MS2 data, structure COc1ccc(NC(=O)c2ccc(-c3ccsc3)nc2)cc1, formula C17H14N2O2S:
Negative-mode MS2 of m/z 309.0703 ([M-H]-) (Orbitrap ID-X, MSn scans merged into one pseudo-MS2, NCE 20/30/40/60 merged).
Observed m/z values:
309.071|21%, 294.047|36%, 160.023|8%, 134.025|100%, 106.030|22%, 78.035|26%, 56.980|3%, 41.998|6%
